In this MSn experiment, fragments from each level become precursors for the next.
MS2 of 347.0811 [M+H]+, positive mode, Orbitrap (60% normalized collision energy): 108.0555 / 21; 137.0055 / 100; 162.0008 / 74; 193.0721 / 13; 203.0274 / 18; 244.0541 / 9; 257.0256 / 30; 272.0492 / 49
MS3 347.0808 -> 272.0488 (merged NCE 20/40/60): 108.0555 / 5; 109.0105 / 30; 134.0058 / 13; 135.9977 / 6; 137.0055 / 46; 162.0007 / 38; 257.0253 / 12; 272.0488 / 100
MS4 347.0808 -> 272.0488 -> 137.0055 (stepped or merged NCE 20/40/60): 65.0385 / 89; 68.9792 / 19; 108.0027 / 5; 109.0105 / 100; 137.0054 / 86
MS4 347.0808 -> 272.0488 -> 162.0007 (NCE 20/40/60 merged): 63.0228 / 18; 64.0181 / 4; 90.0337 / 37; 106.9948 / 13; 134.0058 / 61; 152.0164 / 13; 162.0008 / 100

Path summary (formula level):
C15H15N4O4S+ -(C2H5NO2)-> C13H10N3O2S+ -(C6H5N3O)-> C7H5OS+
FORMULA: C15H14N4O4S
SMILES: Cn1c(=O)c2nc(Sc3ccccc3C(=O)O)n(C)c2n(C)c1=O
NAME: 2-[(1,3,9-trimethyl-2,6-dioxo-2,3,6,9-tetrahydro-1H-purin-8-yl)sulfanyl]benzoic acid
